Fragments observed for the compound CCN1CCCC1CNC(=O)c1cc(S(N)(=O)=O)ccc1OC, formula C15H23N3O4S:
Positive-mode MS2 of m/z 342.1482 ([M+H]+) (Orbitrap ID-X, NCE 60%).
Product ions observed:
55.054 2 C4H7+
56.049 4 C3H6N+
58.065 27 C3H8N+
84.080 33 C5H10N+
98.096 16 C6H12N+
110.096 2 C7H12N+
112.112 100 C7H14N+
214.017 53 C8H8NO4S+
